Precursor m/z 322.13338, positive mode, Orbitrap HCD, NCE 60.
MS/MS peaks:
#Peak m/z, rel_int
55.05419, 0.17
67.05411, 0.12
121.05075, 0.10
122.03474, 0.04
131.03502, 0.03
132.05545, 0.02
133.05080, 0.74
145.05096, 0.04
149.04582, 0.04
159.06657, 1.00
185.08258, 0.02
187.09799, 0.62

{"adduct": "[M+H]+", "formula": "C14H19N5O2S", "rdbe": "8", "name": "N-[1-(4-cyanopyrimidin-2-yl)piperidin-3-yl]-N-methylcyclopropanesulfonamide", "smiles": "CN(C1CCCN(c2nccc(C#N)n2)C1)S(=O)(=O)C1CC1"}
